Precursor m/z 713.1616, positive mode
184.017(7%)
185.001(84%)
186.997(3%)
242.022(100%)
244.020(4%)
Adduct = [2M+H]+
Neutral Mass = 356.0775
Formula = C15H17ClN2O6
Fragments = 242.022 C10H9ClNO4+, 185.001 C8H6ClO3+, 184.017 C8H7ClNO2+
Smiles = COc1cc(C(=O)N2CCCC2C(=O)O)cc(Cl)c1OCC(N)=O
Name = (2R)-1-[4-(carbamoylmethoxy)-3-chloro-5-methoxybenzoyl]pyrrolidine-2-carboxylic acid
Instrument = Bruker timsTOF Pro 2
Collision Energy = 60 eV
Ccs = 245.6
